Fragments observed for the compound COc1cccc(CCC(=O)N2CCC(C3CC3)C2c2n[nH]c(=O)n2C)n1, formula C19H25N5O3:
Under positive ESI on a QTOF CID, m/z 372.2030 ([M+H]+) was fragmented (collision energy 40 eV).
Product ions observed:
164.0716 <1.000> "C9H10NO2+"; 136.0764 <0.458> "C8H10NO+"; 104.0501 <0.065> "C7H6N+"; 122.0605 <0.029> "C7H8NO+"; 121.0530 <0.022>
